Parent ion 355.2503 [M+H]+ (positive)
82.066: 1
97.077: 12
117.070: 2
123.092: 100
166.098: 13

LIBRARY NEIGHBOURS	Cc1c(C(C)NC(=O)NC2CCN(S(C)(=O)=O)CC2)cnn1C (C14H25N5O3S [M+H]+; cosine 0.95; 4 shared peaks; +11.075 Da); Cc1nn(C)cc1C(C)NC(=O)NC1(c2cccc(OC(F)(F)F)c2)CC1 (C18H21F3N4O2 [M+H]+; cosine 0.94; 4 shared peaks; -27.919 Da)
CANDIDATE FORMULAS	C11H31FN10S (-2.2 ppm), C21H30N4O (+3.0 ppm), C17H35FO6 (+3.5 ppm); 22 CHNOPSFCl formulas within 10 ppm
FORMULA	C21H30N4O
PRECURSOR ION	C21H31N4O+
NAME	1-[1-(1,3-dimethyl-1H-pyrazol-4-yl)ethyl]-3-{[(1R,3S)-3-(propan-2-yl)-2,3-dihydro-1H-inden-1-yl]methyl}urea
SMILES	Cc1nn(C)cc1C(C)NC(=O)NCC1CC(C(C)C)c2ccccc21
INSTRUMENT	Bruker timsTOF Pro 2
COLLISION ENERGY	40 eV
CCS	187.2
